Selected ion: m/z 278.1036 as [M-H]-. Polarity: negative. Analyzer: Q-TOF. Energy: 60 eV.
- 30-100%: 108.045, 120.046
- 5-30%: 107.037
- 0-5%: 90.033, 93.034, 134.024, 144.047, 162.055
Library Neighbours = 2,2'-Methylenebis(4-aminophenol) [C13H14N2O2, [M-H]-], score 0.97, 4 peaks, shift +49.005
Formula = C14H17NO5
Smiles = COC1CC(C(=O)Nc2cccc(OCC(=O)O)c2)C1
Name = 2-[3-(3-methoxycyclobutaneamido)phenoxy]acetic acid
